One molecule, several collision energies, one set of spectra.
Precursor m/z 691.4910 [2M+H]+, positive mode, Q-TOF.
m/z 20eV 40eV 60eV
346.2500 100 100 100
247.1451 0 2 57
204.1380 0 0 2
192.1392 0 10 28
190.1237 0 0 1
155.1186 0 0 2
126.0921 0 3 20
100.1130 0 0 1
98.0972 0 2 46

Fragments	346.2500 C20H32N3O2+; 247.1451 C14H19N2O2+; 192.1392 C12H18NO+; 126.0921 C7H12NO+; 98.0972 C6H12N+
Formula	C20H31N3O2
Smiles	CCC1CCN(C(=O)NCc2ccc(OC3CCN(C)CC3)cc2)C1
Name	3-ethyl-N-({4-[(1-methylpiperidin-4-yl)oxy]phenyl}methyl)pyrrolidine-1-carboxamide
